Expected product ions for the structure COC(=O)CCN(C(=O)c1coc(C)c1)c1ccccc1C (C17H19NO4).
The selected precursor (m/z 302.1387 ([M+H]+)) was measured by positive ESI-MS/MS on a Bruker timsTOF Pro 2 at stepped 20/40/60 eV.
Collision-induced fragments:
81.034 [5%] / 109.029 [100%]
228.102 [5%] / 270.113 [12%]
302.139 [2%]
